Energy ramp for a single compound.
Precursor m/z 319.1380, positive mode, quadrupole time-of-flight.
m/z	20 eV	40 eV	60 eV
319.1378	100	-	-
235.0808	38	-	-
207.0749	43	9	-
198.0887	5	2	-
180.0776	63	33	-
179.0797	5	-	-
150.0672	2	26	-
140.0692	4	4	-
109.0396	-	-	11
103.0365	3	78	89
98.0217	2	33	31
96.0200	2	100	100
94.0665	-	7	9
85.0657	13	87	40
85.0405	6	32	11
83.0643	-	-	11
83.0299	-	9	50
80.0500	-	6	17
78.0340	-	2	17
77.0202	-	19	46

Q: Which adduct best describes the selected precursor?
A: [M+H]+
Q: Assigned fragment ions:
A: 235.0808 C8H10F3N4O+, 180.0776 C8H10N3O2+, 109.0396 C5H5N2O+, 103.0365 C5H5F2+, 98.0217 C2H3F3N+, 85.0657 C5H9O+, 80.0500 C5H6N+, 78.0340 C5H4N+
Q: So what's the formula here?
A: C13H17F3N4O2
Q: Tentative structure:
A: O=C(NC(C1CC1)C(F)(F)F)c1cn(C2CCOCC2)nn1
Q: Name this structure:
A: N-(1-cyclopropyl-2,2,2-trifluoroethyl)-1-(oxan-4-yl)-1H-1,2,3-triazole-4-carboxamide
